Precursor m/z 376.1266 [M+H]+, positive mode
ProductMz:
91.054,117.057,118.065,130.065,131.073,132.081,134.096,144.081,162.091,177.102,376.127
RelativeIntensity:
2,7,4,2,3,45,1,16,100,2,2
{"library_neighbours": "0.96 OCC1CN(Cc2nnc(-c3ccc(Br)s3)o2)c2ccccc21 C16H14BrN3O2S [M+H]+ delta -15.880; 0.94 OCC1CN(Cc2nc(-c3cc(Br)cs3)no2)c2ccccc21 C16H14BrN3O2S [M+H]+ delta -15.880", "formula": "C19H16F3N3O2", "fragments": "162.091 C10H12NO+, 144.081 C10H10N+, 132.081 C9H10N+", "groups": "alcohol, aniline nitrogen, benzene ring, trifluoromethyl", "smiles": "OCC1CN(Cc2nc(-c3cccc(C(F)(F)F)c3)no2)c2ccccc21", "instrument": "Orbitrap ID-X", "collision_energy": "NCE 15/20/60 merged"}
